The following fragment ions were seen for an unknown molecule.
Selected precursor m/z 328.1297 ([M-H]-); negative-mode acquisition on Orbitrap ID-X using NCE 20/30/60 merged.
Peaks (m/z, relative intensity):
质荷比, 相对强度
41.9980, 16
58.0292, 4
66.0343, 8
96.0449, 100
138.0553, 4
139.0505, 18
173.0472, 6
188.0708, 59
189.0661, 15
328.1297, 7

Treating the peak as [M-H]- leaves a neutral of 328.1297 + 1.0073 = 329.1370 Da.
5 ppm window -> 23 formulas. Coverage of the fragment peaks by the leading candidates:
C12H20ClN7O2 +0.8 ppm, 100%
C11H20N7O3P +1.4 ppm, 100%
C17H19N3O4 -1.8 ppm, 100%
Fragment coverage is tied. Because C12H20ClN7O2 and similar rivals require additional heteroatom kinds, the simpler C17H19N3O4 is chosen (-1.8 ppm; RDBE 10).
Top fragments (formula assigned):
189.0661 C10H9N2O2-, loss of C7H9NO2
188.0708 C11H10NO2-, loss of C6H8N2O2
173.0472 C10H7NO2-, loss of C7H11N2O2
139.0505 C6H7N2O2-, loss of C11H11NO2
96.0449 C5H6NO-, loss of C12H12N2O3
66.0343 C4H4N-, loss of C13H14N2O4
41.9980 CNO-, loss of C16H18N2O3; cyanate
Give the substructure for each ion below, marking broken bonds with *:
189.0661 *NC1CC(=O)N(c2cccc(O*)c2)C1
188.0708 *C1CC(=O)N(c2cccc(OC)c2)C1
173.0472 *Oc1cccc(N2CC(*)CC2=O)c1
139.0505 *NC(=O)NCc1ccco1
Spectrum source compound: N(Cc1ccco1)C(=O)NC1CC(=O)N(c2cccc(OC)c2)C1, C17H19N3O4.
